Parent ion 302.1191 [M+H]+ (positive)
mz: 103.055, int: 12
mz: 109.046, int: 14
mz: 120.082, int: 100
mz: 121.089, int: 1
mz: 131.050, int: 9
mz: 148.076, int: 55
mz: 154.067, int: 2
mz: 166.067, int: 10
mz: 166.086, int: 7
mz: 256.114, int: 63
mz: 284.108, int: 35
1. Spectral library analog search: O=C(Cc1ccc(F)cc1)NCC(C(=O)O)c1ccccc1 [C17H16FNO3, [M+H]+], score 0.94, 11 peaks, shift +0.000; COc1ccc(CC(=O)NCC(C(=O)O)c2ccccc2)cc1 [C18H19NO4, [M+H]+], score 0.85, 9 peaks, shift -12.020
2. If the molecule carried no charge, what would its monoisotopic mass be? 301.1114
3. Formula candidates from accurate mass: C9H18ClF2N5O2 (+0.4 ppm), C17H16FNO3 (+1.3 ppm), C14H21Cl2N3 (+1.9 ppm), C12H22F3NS2 (-9.1 ppm), C11H25Cl2N3S (-9.3 ppm); 40 CHNOPSFCl formulas within 10 ppm
4. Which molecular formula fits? C17H16FNO3
5. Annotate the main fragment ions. 284.108 C17H15FNO2+; 256.114 C16H15FNO+; 109.046 C7H6F+
6. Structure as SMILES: O=C(Cc1ccccc1F)NCC(C(=O)O)c1ccccc1
7. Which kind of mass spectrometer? Bruker timsTOF Pro 2
8. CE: 20 eV
9. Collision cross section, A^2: 163.0
